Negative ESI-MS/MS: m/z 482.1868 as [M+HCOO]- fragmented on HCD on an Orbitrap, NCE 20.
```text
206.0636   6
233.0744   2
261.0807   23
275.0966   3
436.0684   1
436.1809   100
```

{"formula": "C23H27N5O2S", "fragments": "436.1809 C23H26N5O2S-, 275.0966 C13H15N4OS-, 261.0807 C12H13N4OS-, 206.0636 C11H12NOS-", "smiles": "CCc1cccc(C)c1NC(=O)CSc1nnc(CNC(=O)c2cccc(C)c2)n1C"}
